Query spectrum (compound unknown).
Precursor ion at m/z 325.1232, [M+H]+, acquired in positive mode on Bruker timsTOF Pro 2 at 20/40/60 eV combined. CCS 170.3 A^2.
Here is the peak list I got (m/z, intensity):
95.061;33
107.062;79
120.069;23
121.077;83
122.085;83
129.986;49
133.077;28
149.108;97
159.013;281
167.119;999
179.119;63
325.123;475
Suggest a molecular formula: C15H18ClFN4O. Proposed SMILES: Cn1ccnc1C1OCCCC1CNc1ncc(Cl)cc1F. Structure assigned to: 5-chloro-3-fluoro-N-{[(2R,3S)-2-(1-methyl-1H-imidazol-2-yl)oxan-3-yl]methyl}pyridin-2-amine.
